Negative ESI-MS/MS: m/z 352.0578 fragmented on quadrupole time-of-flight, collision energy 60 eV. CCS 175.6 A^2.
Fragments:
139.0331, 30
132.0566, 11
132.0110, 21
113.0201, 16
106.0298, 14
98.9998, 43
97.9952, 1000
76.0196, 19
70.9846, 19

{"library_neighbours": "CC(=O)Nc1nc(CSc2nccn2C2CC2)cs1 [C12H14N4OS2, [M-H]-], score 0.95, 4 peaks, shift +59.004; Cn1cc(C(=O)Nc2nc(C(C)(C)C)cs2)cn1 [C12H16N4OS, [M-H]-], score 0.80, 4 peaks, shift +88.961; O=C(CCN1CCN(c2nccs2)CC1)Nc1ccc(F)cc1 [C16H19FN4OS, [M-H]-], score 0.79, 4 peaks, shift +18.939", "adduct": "[M-H]-", "candidate_formulas": "C15H13F2N3O3S (+1.4 ppm), C12H14F3N3O4S (-1.8 ppm), C16H6F3N7 (+4.0 ppm), C13H10F3N7S (-5.6 ppm); 123 CHNOPSFCl formulas within 10 ppm", "formula": "C15H13F2N3O3S", "fragments": "139.0331 C6H7N2S-", "smiles": "O=C(CSc1nccn1C1CC1)Nc1ccc2c(c1)OC(F)(F)O2"}
